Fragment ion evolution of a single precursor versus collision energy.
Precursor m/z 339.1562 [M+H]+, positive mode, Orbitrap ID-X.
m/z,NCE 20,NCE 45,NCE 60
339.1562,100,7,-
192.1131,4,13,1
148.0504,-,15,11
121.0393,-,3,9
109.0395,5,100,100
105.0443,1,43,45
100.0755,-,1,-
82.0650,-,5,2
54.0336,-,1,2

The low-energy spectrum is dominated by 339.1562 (C17H19N6O2+), the high-energy spectrum by 109.0395 (C5H5N2O+).
Molecular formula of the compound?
C17H18N6O2
Identify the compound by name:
4-{5-[1-(1-METHYL-1H-PYRAZOLE-5-CARBONYL)PIPERIDIN-2-YL]-1,2,4-OXADIAZOL-3-YL}PYRIDINE
Connectivity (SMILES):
Cn1nccc1C(=O)N1CCCCC1c1nc(-c2ccncc2)no1
